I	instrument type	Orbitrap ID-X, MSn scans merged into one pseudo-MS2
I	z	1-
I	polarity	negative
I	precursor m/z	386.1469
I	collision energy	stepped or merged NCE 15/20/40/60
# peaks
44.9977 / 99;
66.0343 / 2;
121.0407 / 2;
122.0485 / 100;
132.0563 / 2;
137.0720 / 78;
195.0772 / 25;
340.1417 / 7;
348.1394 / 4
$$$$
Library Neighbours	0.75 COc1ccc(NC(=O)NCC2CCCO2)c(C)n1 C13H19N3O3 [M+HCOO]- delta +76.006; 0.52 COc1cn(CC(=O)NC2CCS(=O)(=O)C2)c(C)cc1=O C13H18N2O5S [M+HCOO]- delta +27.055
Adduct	[M+HCOO]-
Candidate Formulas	C17H19N5O3 (-0.3 ppm), C13H23F3N3O2P (+2.0 ppm), C14H28FNO3S2 (-2.2 ppm), C14H25F2NO4S (+4.3 ppm); 21 CHNOPSFCl formulas within 5 ppm
Formula	C17H19N5O3
Precursor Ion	C18H20N5O5-
Smiles	COc1cn(CC(=O)NCCc2nnc3ccccn23)c(C)cc1=O
